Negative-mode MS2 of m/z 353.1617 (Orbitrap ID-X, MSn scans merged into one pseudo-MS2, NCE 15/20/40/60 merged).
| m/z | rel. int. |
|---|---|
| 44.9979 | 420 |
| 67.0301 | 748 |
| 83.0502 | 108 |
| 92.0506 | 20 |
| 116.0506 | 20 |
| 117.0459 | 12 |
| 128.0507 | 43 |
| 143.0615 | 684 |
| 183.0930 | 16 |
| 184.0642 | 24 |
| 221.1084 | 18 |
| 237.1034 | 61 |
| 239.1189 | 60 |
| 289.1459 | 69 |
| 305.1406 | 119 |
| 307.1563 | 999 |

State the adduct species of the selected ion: [M+HCOO]-. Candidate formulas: C14H25FO6 (-0.1 ppm), C10H21F5N4O (-0.2 ppm), C18H20N4O (-0.7 ppm); 13 CHNOPSFCl formulas within 5 ppm. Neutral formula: C18H20N4O. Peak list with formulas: 307.1563 C18H19N4O-; 289.1459 C18H17N4-; 143.0615 C9H7N2-; 83.0502 C5H7O-; 67.0301 C3H3N2-. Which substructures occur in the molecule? alcohol; benzene ring; pyridine; pyrazole. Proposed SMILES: OC1CC(Cn2cccn2)CC1Nc1ccnc2ccccc12.
